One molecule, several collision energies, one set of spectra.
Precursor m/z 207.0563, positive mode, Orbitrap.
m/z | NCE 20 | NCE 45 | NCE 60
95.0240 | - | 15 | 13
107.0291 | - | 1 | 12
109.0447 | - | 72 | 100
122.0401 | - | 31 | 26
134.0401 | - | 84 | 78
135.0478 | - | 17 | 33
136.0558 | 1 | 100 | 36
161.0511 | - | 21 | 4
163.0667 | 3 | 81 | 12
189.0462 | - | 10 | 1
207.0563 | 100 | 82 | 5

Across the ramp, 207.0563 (C10H8FN2O2+) is the base peak at the low end and 109.0447 (C7H6F+) at the high end.
adduct	[M+H]+
fragments	163.0667 C9H8FN2+; 161.0511 C9H6FN2+; 109.0447 C7H6F+; 95.0240 C4H3N2O+
formula	C10H7FN2O2
name	1-(4-fluorophenyl)-1H-imidazole-5-carboxylic acid
smiles	c1cc(-n2cncc2C(=O)O)ccc1F
